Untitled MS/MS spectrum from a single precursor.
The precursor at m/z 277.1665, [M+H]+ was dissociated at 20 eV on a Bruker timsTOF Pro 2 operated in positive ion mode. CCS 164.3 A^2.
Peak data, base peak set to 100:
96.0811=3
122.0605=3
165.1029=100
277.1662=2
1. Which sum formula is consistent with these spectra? C14H20N4O2
2. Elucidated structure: CC(C)c1noc(CN2CCC(c3ncco3)CC2)n1
3. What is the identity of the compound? 4-(1,3-oxazol-2-yl)-1-{[3-(propan-2-yl)-1,2,4-oxadiazol-5-yl]methyl}piperidine
